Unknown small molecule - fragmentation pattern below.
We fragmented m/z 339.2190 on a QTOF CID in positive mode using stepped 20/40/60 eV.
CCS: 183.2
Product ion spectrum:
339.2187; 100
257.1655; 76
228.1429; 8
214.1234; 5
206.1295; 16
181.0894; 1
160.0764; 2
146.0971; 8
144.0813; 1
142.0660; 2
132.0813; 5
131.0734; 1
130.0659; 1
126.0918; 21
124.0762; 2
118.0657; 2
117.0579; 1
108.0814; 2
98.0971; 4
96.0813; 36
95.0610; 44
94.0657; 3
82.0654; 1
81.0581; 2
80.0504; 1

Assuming [M+H]+, subtracting the adduct gives 339.2190 - 1.0073 = 338.2117 Da for the neutral.
23 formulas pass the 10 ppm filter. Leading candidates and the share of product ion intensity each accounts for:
C20H26N4O +3.1 ppm, 97%
C10H24F2N10O +4.3 ppm, 88%
C17H30N4OS -6.8 ppm, 66%
C15H26F4N4 +7.0 ppm, 82%
C13H23FN10 +7.7 ppm, 87%
Best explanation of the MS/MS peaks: C20H26N4O (+3.1 ppm, RDBE 10).
Explaining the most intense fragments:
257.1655 C16H21N2O+, loss of C4H6N2
206.1295 C11H16N3O+, loss of C9H11N
126.0918 C7H12NO+, loss of C13H15N3
96.0813 C6H10N+, loss of C14H17N3O
95.0610 C5H7N2+, loss of C15H20N2O
These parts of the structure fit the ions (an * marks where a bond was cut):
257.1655 *CN1CCC(C(=O)N2c3ccccc3CC2C)CC1
206.1295 *C(=O)C1CCN(Cc2nccn2C)CC1
126.0918 *CN1CCC(C(*)=O)CC1
96.0813 *CN1CCC(*)CC1
Compound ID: 2-methyl-1-{1-[(1-methyl-1H-imidazol-2-yl)methyl]piperidine-4-carbonyl}-2,3-dihydro-1H-indole; molecular formula C20H26N4O; SMILES CC1Cc2ccccc2N1C(=O)C1CCN(Cc2nccn2C)CC1
